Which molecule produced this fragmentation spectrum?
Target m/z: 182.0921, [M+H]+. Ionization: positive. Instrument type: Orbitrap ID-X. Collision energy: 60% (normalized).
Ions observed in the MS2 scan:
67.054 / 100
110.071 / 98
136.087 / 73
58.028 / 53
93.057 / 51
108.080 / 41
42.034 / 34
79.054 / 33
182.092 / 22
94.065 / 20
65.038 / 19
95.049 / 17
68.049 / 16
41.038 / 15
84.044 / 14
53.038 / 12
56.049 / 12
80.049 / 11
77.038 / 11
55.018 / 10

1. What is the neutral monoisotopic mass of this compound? 181.0851
2. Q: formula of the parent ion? C8H12N3O2+
3. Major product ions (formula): 136.087 C7H10N3+; 110.071 C5H8N3+; 67.054 C5H7+; 65.038 C5H5+; 41.038 C3H5+
4. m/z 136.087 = C7H10N3+
5. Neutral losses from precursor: CH2O2 (formic acid (or H2O + CO)) to 136.087
6. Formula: C8H11N3O2
7. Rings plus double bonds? 5
8. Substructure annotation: carboxylic acid
9. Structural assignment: Cn1nnc2c1CC(C(=O)O)CC2
